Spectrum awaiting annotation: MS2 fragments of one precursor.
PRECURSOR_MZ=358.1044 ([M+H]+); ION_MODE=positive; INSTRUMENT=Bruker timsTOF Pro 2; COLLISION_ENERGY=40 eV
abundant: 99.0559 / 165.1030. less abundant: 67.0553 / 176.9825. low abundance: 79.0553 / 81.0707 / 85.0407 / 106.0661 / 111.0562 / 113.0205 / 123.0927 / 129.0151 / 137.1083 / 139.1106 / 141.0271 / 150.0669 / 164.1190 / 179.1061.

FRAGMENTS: 176.9825 C6H3F2O2S+; 99.0559 C4H7N2O+; 81.0707 C6H9+; 67.0553 C5H7+
FORMULA: C15H17F2N3O3S
SMILES: Cc1nnc(CC2CCC(NS(=O)(=O)c3ccc(F)cc3F)C2)o1
